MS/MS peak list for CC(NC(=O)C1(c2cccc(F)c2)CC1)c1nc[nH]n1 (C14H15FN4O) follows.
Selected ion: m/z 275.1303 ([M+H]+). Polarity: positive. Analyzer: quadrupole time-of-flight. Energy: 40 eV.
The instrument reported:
major, 30-100%: 115.055 [C9H7+]; 135.061 [C9H8F+]. moderate, 5-30%: 96.056 [C4H6N3+]; 109.045 [C7H6F+]; 133.045 [C9H6F+].
